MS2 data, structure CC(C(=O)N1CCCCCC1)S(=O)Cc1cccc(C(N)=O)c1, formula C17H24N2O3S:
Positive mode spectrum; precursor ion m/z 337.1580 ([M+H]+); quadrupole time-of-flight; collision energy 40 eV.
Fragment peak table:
- small peaks (<5%): 87.068 [C4H9NO+]; 98.060 [C5H8NO+]; 101.083 [C5H11NO+]; 112.076 [C6H10NO+]; 119.048 [C8H7O+]; 149.006 [C8H5OS+]
- mid-size peaks (5-30%): 70.065 [C4H8N+]; 97.089 [C6H11N+]; 98.097 [C6H12N+]; 100.112 [C6H14N+]; 106.066 [C7H8N+]; 113.084 [C6H11NO+]; 118.042 [C8H6O+]; 123.026 [C7H7S+]; 126.092 [C7H12NO+]; 134.060 [C8H8NO+]
- big peaks (>30%): 84.081 [C5H10N+]; 140.107 [C8H14NO+]; 154.123 [C9H16NO+]; 155.130 [C9H17NO+]
CCS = 172.2
